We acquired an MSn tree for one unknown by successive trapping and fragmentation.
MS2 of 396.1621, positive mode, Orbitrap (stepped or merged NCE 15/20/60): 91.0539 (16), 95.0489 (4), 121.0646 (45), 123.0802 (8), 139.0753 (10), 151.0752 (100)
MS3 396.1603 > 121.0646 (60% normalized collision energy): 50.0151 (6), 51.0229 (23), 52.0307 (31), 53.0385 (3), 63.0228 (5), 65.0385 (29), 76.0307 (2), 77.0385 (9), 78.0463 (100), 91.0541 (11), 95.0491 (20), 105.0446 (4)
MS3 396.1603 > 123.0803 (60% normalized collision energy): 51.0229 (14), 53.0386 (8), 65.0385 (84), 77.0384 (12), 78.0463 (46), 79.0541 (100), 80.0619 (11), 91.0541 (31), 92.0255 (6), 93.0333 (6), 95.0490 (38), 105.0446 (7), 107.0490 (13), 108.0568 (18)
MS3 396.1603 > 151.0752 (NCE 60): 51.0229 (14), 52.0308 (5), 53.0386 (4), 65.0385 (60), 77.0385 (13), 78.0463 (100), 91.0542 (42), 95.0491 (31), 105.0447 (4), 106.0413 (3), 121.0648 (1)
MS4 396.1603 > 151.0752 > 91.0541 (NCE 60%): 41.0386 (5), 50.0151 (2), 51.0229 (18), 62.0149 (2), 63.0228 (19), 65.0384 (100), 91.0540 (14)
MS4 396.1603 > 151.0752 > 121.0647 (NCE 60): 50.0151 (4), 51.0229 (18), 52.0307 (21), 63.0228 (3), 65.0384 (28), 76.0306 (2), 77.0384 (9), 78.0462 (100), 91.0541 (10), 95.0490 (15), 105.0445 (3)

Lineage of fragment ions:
C23H23FNO4+ -(C15H14FNO3)-> C8H9O+
C23H23FNO4+ -(C15H12FNO3)-> C8H11O+
C23H23FNO4+ -(C14H12FNO2)-> C9H11O2+ -(C2H4O2)-> C7H7+
C23H23FNO4+ -(C14H12FNO2)-> C9H11O2+ -(CH2O)-> C8H9O+
- What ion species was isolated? [M+H]+
- Elemental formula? C23H22FNO4
- Suggested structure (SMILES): COc1ccc(OC)c(CN(C(C)=O)c2cc(F)ccc2Oc2ccccc2)c1
